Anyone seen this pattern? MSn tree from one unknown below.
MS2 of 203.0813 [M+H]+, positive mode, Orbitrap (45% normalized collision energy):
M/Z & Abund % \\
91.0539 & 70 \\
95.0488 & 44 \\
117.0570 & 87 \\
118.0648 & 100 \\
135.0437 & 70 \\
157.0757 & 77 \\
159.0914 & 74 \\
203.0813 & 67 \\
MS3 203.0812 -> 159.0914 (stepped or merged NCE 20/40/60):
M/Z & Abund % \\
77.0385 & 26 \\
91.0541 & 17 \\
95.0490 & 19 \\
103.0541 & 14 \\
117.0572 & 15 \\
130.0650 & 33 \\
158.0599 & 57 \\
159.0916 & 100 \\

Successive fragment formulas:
C11H11N2O2+ -(CO2)-> C10H11N2+
{"formula": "C11H10N2O2", "smiles": "Cc1ccn(-c2ccccc2C(=O)O)n1", "name": "2-(3-methyl-1H-pyrazol-1-yl)benzoic acid"}
